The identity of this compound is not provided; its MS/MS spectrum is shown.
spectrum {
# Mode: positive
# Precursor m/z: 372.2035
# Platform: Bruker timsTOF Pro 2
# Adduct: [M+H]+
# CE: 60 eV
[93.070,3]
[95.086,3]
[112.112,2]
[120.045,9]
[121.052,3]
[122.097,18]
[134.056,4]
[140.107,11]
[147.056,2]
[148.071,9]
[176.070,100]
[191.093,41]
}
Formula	C19H25N5O3
Groups	amide, methoxy, benzene ring, piperidine
Smiles	COc1ccccc1-c1nnc(NC(=O)CCC2CCN(C(C)=O)CC2)[nH]1
